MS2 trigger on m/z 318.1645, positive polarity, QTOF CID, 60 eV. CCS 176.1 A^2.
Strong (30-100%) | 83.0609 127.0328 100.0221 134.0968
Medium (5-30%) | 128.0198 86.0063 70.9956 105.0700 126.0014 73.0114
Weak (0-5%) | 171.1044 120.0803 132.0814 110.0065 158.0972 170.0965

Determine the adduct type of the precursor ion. [M+H]+
Interpret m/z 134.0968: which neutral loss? C8H12N2OS
Which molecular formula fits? C17H23N3OS
What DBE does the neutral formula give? 8
Q: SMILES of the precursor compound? CCN(Cc1csc(N(C)C(C)=O)n1)c1cc(C)ccc1C
